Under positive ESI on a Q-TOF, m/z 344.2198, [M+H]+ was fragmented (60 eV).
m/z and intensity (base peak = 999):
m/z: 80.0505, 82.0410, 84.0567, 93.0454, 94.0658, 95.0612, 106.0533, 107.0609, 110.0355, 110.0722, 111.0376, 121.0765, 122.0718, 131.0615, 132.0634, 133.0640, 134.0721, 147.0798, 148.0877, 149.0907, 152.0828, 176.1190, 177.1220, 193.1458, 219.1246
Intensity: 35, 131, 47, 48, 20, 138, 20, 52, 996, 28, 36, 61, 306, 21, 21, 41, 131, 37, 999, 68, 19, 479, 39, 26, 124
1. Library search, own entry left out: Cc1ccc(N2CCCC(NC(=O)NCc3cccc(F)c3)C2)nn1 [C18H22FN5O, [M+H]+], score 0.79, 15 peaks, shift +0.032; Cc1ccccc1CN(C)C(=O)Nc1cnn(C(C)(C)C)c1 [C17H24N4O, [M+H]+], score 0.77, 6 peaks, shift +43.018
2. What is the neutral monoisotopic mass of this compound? 343.2121
3. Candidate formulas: C17H25N7O (+1.4 ppm), C13H31ClFN5O2 (-7.3 ppm), C11H30ClN7O3 (+7.7 ppm), C10H30N7O4P (+8.3 ppm), C16H32F3NOS (-9.2 ppm); 24 CHNOPSFCl formulas within 10 ppm
4. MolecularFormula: C17H25N7O
5. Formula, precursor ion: C17H26N7O+
6. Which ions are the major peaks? 176.1190 C10H14N3+, 148.0877 C8H10N3+, 122.0718 C6H8N3+, 110.0355 C4H4N3O+, 95.0612 C5H7N2+
7. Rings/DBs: 9
8. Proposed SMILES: N(C(=O)Nc1ccn(C(C)C)n1)C1CCCN(c2ccc(C)nn2)C1
